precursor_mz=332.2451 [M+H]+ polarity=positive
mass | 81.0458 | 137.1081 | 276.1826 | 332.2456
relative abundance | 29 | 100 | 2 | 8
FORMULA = C18H29N5O
PRECURSOR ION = C18H30N5O+
SMILES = Cc1noc(C)c1CN1CCN(Cc2cnn(C(C)(C)C)c2)CC1
INSTRUMENT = Bruker timsTOF Pro 2
COLLISION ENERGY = 20 eV
CCS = 194.0
